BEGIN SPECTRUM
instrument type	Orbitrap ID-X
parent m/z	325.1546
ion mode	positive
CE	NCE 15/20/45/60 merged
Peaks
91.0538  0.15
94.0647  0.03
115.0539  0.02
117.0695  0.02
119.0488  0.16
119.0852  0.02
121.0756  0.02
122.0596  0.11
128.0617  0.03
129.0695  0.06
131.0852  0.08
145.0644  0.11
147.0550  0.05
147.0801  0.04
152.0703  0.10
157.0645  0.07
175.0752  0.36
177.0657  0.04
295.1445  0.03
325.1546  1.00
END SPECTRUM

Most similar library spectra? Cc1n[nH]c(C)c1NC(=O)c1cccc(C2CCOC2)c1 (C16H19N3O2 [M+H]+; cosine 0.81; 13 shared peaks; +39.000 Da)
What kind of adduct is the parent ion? [M+H]+
Identify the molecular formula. C19H20N2O3
Structure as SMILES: c12cc(NC(=O)c3cccc(C4CCOC4)c3)cnc1CCOC2
